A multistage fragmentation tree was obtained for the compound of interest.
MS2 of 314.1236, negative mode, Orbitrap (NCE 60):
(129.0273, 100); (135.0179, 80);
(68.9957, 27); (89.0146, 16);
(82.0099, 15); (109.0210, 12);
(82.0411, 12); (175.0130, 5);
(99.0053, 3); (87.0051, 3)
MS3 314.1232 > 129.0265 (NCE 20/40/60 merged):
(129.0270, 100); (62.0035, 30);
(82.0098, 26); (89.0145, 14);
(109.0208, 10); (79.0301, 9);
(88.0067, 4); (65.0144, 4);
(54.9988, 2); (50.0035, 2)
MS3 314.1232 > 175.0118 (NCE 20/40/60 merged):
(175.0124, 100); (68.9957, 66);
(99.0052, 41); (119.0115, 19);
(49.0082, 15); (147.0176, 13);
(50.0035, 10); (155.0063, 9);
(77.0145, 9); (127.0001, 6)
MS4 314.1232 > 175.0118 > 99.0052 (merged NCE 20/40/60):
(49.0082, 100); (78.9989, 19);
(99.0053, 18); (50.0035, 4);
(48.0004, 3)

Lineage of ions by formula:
C13H15F3N5O- -(C8H12FN3O)-> C5H3F2N2-
Adduct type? [M-H]-. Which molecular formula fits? C13H16F3N5O. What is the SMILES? FC(F)(F)c1ccn(CC(=O)Nc2ccnn2CCCC)n1.
